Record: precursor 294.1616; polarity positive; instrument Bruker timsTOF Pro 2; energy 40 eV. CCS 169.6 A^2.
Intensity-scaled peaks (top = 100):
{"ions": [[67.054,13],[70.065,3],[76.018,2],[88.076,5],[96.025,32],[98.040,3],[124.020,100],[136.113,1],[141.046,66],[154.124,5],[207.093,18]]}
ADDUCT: [M+H]+
FORMULA: C15H20FN3O2
RDBE: 7
GROUPS: amide, alcohol, tertiary amine, pyridine, pyrrolidine, aryl fluoride
SMILES: O=C(NC1CCCC1N1CCC(O)C1)c1cncc(F)c1
NAME: 5-fluoro-N-[(1R,2S)-2-(3-hydroxypyrrolidin-1-yl)cyclopentyl]pyridine-3-carboxamide
